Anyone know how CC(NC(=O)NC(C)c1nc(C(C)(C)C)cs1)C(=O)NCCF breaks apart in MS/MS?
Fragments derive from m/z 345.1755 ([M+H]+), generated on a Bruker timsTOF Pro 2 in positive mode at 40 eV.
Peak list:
Dominant, >30%: 168.0847
Intermediate, 5-30%: 153.0612	211.0911
Minor, <5%: 152.0532
